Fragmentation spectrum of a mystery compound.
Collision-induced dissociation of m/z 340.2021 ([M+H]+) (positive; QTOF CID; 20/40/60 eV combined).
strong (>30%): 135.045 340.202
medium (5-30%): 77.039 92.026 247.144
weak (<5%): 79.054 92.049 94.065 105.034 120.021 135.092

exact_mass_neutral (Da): 339.1947. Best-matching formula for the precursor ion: C20H26N3O2+. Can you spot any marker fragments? 135.045 = methylenedioxybenzyl or methoxybenzoyl, 77.039 = phenyl. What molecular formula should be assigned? C20H25N3O2. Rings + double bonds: 10. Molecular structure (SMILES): COc1ccccc1C(=O)N1CCC(CN(C)Cc2cccnc2)C1.
